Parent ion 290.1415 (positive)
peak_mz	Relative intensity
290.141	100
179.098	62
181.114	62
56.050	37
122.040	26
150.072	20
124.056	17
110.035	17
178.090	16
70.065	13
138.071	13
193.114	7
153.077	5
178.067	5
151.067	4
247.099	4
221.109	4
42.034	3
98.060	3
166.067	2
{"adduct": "[M+H]+", "formula": "C14H16FN5O", "smiles": "O=C(Cn1cncn1)N1CCN(c2ccccc2F)CC1", "name": "1-[4-(2-fluorophenyl)piperazin-1-yl]-2-(1H-1,2,4-triazol-1-yl)ethan-1-one", "instrument": "Orbitrap ID-X", "collision_energy": "NCE 20/30/60 merged"}
